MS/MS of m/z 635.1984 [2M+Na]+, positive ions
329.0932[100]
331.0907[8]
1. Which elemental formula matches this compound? C15H18N2O3S
2. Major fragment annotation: 329.0932 C15H18N2NaO3S+
3. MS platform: Bruker timsTOF Pro 2
4. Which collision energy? 20/40/60 eV combined
5. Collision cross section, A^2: 245.6
